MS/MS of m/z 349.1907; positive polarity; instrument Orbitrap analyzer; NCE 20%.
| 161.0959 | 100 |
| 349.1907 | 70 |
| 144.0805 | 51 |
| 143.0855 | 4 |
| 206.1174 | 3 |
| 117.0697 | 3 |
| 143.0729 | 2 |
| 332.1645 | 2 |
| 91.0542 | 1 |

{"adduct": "[M+H]+", "neutral_mass": "348.1838", "formula": "C22H24N2O2", "precursor_ion": "C22H25N2O2+", "class": "Indoles and derivatives / Indoles", "smiles": "O=C(NCCc1c[nH]c2ccccc12)C1(c2ccccc2)CCOCC1"}
